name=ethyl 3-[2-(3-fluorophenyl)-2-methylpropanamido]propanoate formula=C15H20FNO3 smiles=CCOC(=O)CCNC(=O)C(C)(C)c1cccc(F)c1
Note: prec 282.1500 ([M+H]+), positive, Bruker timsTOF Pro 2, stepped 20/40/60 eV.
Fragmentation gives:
83.030:42 109.045:814[C7H6F+] 137.077:999[C9H10F+] 194.098:96[C11H13FNO+] 236.109:327[C13H15FNO2+] 282.151:29[C15H21FNO3+]
CCS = 165.8
